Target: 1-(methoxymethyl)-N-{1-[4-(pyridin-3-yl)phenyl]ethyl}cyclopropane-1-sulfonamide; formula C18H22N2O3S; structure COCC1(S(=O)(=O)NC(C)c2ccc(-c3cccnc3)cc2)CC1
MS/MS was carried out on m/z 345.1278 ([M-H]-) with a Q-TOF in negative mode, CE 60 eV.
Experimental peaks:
strong (>30%): 63.963 [O2S-] 149.028 [C5H9O3S-] 154.065 [C11H8N-]
weak (<5%): 77.965 [NO2S-] 190.054 [C7H12NO3S-]
CCS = 187.6
